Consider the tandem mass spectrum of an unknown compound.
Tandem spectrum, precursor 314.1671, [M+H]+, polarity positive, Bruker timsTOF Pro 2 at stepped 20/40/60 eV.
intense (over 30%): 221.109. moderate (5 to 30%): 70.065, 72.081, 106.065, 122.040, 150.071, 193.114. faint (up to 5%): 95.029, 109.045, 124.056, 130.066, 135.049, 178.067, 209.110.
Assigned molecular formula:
C18H20FN3O
Identify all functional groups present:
lactam; tertiary amine; benzene ring; pyridine; aryl fluoride
Please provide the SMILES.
O=C1C(N(C)CCc2ccncc2)CCN1c1ccccc1F
Which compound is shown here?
1-(2-fluorophenyl)-3-{methyl[2-(pyridin-4-yl)ethyl]amino}pyrrolidin-2-one
